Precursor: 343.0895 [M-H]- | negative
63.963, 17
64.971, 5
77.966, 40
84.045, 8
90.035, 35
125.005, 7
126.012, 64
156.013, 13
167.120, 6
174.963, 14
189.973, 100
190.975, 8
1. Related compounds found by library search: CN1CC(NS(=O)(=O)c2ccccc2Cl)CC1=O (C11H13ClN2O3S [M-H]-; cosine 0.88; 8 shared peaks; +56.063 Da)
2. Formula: C15H21ClN2O3S
3. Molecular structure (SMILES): C1C(O)CCN1C1CCCC1NS(=O)(=O)c1ccccc1Cl
4. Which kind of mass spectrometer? Bruker timsTOF Pro 2
5. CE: 60 eV
6. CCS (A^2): 174.7
